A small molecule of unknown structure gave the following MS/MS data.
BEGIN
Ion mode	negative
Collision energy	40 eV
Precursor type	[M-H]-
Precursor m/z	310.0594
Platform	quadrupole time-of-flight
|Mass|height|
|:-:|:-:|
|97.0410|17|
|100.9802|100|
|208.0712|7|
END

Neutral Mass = 311.0673
Precursor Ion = C13H13ClN3O4-
Fragments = 208.0712 C9H10N3O3-, 100.9802 C4H2ClO-, 97.0410 C4H5N2O-
Formula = C13H14ClN3O4
Rdbe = 8
Groups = amide, furan, pyrazole, aryl chloride
Smiles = o1ccc(C(=O)NC2COCC2Oc2cnn(C)c2)c1Cl
